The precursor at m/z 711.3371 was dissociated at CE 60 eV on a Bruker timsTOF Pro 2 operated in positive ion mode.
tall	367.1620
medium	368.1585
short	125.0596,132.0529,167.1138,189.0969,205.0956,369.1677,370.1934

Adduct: [2M+Na]+
What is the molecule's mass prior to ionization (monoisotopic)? 344.1736
What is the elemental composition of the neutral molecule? C19H24N2O4
Fragment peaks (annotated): 367.1620 C19H24N2NaO4+
Give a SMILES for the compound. COc1cccc(OC)c1CC(=O)N1CCN(Cc2ccco2)CC1
